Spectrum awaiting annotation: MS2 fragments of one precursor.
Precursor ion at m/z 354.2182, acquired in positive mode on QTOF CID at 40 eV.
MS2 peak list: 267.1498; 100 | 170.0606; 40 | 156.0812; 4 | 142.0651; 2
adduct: [M+H]+
precursor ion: C21H28N3O2+
fragments: 267.1498 C17H19N2O+, 170.0606 C11H8NO+, 156.0812 C11H10N+
neutral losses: C4H9NO (morpholine) to 267.1498
formula: C21H27N3O2
smiles: N#CC1(c2ccc(C(=O)N3CCCCC3CN3CCOCC3)cc2)CC1
